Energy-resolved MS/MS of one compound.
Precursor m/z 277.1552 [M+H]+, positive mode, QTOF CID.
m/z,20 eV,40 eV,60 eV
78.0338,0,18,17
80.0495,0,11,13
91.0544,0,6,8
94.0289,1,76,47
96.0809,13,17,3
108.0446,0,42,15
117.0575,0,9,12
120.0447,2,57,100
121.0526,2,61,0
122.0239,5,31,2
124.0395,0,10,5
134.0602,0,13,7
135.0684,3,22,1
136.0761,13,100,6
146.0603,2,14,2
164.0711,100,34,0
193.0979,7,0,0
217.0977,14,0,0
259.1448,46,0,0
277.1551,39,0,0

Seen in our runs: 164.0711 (C9H10NO2+) tops the low-energy scan, 120.0447 (C7H6NO+) tops the high-energy scan.
formula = C15H20N2O3
smiles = CCCOc1cccnc1C(=O)N1CC(O)C2(CC2)C1
name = 5-(3-propoxypyridine-2-carbonyl)-5-azaspiro[2.4]heptan-7-ol
